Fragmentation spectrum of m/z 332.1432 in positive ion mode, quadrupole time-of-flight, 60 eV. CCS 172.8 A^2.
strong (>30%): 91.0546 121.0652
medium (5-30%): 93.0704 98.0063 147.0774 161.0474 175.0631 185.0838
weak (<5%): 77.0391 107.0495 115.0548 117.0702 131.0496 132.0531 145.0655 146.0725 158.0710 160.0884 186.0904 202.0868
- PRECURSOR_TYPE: [M+H]+
- neutral_monoisotopic_mass: 331.1354
- Main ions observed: 175.0631 C10H9NO2+, 121.0652 C8H9O+, 98.0063 C4H4NS+, 93.0704 C7H9+, 91.0546 C7H7+
- What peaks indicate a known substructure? 91.0546 = benzyl/tropylium; 77.0391 = phenyl
- What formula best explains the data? C17H21N3O2S
- Structural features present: methoxy; urea; benzene ring; pyrrolidine; thiazole
- In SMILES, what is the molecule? COc1ccccc1CC1CCCN1C(=O)NCc1cscn1
- Annotated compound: 2-[(2-methoxyphenyl)methyl]-N-[(1,3-thiazol-4-yl)methyl]pyrrolidine-1-carboxamide
